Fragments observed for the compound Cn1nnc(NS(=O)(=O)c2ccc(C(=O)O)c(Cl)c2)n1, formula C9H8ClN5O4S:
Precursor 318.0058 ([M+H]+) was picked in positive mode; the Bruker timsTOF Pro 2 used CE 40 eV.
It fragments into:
99.0004 77
126.9952 99
137.9870 21
142.9898 64
154.9900 316
217.9680 45
218.9521 999
271.9898 24
CCS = 170.0
